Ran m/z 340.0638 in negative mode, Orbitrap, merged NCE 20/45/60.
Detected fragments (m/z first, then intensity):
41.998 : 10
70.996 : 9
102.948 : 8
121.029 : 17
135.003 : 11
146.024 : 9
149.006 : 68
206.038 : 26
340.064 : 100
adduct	[M-H]-
formula	C18H15NO4S
smiles	COC(=O)c1ccc(C(=O)NCc2cc(-c3ccoc3)cs2)cc1
